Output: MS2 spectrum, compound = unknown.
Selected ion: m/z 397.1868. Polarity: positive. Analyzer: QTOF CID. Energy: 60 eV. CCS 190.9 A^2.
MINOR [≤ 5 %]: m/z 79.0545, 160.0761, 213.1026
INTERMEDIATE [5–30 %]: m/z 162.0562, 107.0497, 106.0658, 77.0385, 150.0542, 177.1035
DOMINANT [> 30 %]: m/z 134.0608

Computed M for [M+NH4]+: 397.1868 - 18.0338 = 379.1530
10 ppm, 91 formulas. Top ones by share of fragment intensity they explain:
C21H21N3O4 -0.6 ppm, 100%
C16H22ClN7O2 +1.6 ppm, 100%
C15H22N7O3P +2.1 ppm, 100%
C14H21N9O2S -2.4 ppm, 100%
C14H18FN9O3 +3.5 ppm, 100%
Tied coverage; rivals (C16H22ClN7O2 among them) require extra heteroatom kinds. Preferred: C21H21N3O4, -0.6 ppm, RDBE 13.
Interpreting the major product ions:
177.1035 C10H13N2O+, loss of C11H12N2O3
162.0562 C9H8NO2+, loss of C12H17N3O2
150.0542 C8H8NO2+, loss of C13H17N3O2
134.0608 C8H8NO+, loss of C13H17N3O3
107.0497 C7H7O+, loss of C14H18N4O3
106.0658 C7H8N+, loss of C14H17N3O4
79.0545 C6H7+, loss of C15H18N4O4
77.0385 C6H5+, loss of C15H20N4O4; phenyl
Putative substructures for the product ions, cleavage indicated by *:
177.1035 *Nc1cccc(N2CCCC2=O)c1
162.0562 *CN1C(=O)COc2ccccc21
150.0542 *N1C(=O)COc2ccccc21
134.0608 *CC(=O)Nc1cccc(*)c1
All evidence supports C21H21N3O4 with the connectivity O=C(CCN1C(=O)COc2ccccc21)Nc1cccc(N2CCCC2=O)c1.
